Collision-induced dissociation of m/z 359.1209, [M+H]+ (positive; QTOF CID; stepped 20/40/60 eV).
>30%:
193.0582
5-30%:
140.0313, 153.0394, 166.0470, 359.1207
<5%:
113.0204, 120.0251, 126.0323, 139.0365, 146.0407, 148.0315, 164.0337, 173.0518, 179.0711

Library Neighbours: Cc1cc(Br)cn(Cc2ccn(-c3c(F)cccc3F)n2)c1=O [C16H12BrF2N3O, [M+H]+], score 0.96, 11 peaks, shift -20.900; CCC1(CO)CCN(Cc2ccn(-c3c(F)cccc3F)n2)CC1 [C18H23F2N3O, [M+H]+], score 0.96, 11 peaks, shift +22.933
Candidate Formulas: C13H24ClFN2O4S (+1.9 ppm), C19H16F2N2O3 (+2.0 ppm), C13H17F2N6O2P (+4.9 ppm), C18H24Cl2O3 (+9.4 ppm); 100 CHNOPSFCl formulas within 10 ppm
Formula: C19H16F2N2O3
Precursor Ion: C19H17F2N2O3+
Fragments: 193.0582 C10H7F2N2+
Groups: benzene ring; pyrazole; aryl fluoride
Smiles: Fc1cccc(F)c1-n1ccc(COc2ccc3c(c2)OCCCO3)n1
